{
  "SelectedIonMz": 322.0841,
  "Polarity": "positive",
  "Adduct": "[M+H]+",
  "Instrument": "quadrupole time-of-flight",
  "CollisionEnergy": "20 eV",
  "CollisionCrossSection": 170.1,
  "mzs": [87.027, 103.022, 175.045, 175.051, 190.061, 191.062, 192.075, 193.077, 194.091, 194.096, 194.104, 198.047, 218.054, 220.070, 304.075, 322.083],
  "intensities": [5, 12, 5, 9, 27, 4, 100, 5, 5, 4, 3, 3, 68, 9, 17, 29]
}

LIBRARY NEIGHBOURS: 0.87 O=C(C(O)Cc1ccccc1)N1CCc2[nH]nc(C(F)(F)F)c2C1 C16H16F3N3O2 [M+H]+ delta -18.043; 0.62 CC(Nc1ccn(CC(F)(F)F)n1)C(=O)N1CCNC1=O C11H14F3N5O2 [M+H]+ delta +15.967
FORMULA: C12H14F3N3O2S
NEUTRAL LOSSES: H2O (water) to 304.075
SMILES: O=C(N1CCc2[nH]nc(C(F)(F)F)c2C1)C1(O)CCSC1
